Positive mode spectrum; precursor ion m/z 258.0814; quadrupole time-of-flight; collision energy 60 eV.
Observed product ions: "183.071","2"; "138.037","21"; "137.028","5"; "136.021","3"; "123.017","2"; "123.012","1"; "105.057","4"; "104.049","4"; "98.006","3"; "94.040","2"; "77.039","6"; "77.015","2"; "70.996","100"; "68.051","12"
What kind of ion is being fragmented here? [M+H]+. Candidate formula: C12H11N5S. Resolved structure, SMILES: N#Cc1cncnc1NCc1csc(C2CC2)n1.
